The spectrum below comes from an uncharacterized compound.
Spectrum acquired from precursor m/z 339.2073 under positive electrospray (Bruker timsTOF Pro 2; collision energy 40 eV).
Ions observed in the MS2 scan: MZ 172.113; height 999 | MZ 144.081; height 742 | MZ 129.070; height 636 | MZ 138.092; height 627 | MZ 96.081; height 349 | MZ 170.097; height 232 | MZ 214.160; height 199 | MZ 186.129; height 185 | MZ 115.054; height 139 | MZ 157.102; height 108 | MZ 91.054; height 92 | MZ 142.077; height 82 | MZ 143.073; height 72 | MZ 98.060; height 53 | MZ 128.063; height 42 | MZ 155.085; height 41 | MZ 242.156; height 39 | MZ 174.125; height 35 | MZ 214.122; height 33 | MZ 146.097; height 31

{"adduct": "[M+H]+", "precursor_ion": "C21H27N2O2+", "fragments": "214.160 C15H20N+; 186.129 C13H16N+; 172.113 C12H14N+; 170.097 C12H12N+; 144.081 C10H10N+; 138.092 C8H12NO+; 129.070 C10H9+; 96.081 C6H10N+", "diagnostic_ions": "91.054 = benzyl/tropylium", "formula": "C21H26N2O2", "rdbe": "10", "smiles": "c1(C)onc(C)c1C(C)(C)C(=O)N1Cc2ccccc2C2(CCC2)C1"}
